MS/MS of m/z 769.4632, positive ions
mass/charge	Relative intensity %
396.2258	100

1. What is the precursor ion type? [2M+Na]+
2. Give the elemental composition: C21H31N3O3
3. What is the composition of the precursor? C42H62N6NaO6+
4. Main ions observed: 396.2258 C21H31N3NaO3+
5. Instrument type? Bruker timsTOF Pro 2
6. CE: 20 eV
7. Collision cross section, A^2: 273.0
